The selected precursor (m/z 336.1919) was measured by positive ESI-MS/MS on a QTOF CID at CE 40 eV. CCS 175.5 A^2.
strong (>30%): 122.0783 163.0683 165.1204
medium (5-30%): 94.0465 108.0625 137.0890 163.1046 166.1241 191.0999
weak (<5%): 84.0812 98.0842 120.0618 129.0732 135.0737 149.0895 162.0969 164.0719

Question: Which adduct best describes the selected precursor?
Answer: [M+H]+
Question: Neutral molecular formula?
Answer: C15H27F2N3OS
Question: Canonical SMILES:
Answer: CCSC1CCC(NC(=O)N2CCCN(CC(F)F)CC2)C1
